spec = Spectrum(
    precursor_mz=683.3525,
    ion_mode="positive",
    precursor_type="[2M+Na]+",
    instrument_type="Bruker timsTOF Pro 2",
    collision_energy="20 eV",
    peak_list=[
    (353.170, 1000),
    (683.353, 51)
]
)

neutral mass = 330.1804
formula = C16H22N6O2
precursor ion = C32H44N12NaO4+
fragments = 353.170 C16H22N6NaO2+
